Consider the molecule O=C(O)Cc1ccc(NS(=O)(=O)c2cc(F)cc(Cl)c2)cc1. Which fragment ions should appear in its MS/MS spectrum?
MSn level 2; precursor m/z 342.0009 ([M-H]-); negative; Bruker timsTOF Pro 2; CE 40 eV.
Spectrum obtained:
78.036 767
92.050 27 C6H6N-
104.051 92 C7H6N-
106.066 327 C7H8N-
122.062 21 C7H8NO-
128.992 476 C6H3ClF-
142.994 339
144.986 175
149.049 242 C8H7NO2-
150.057 605 C8H8NO2-
178.065 49
192.954 999 C6H3ClFO2S-
198.072 137
220.033 497
233.041 59
234.049 514
278.038 157
283.995 613 C12H8ClFNO2S-
297.003 128 C13H9ClFNO2S-
342.002 414 C14H10ClFNO4S-
CCS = 172.9
